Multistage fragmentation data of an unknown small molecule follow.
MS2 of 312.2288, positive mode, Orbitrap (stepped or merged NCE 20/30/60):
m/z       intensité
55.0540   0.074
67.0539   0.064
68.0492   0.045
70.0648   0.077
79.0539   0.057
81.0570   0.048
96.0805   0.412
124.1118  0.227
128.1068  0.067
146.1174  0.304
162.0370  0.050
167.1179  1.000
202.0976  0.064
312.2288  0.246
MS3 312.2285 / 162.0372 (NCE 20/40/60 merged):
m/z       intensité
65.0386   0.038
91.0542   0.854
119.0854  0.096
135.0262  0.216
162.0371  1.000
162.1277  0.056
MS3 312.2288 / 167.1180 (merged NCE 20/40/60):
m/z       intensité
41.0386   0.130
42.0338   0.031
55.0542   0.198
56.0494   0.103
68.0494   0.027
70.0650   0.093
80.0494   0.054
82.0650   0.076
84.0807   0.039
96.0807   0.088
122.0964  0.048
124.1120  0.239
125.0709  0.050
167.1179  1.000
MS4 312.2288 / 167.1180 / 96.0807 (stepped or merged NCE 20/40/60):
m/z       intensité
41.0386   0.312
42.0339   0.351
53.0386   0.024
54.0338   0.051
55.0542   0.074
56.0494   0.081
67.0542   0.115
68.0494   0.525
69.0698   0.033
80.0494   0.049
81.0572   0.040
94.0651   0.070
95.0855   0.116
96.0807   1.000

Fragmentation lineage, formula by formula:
C16H30N3O3+, minus C7H15NO2 gives C9H15N2O+, minus C3H5NO gives C6H10N+
Question: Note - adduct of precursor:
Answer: [M+H]+
Question: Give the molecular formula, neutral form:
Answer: C16H29N3O3
Question: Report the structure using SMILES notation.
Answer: C1CC(O)(COC)CCN1C(=O)NC1CCN(C2CC2)CC1
